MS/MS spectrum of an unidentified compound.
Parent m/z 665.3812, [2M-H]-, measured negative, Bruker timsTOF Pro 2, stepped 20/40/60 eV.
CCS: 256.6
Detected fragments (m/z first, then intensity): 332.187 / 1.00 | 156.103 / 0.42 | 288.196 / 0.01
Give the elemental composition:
C19H27NO4
Output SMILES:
COc1ccc(CCCC(=O)N2CCCCC2CCC(=O)O)cc1
